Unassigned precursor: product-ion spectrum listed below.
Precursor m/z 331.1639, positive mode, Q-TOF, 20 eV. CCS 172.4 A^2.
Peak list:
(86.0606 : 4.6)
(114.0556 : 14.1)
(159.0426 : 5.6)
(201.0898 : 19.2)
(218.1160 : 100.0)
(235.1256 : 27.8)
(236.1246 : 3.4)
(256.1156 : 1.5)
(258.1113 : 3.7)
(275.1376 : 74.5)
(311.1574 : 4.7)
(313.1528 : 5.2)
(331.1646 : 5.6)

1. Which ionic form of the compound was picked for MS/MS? [M+H]+
2. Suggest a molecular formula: C16H21F3N2O2
3. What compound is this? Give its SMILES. CCC(=O)NCC(=O)NCC(C)(C)c1cccc(C(F)(F)F)c1
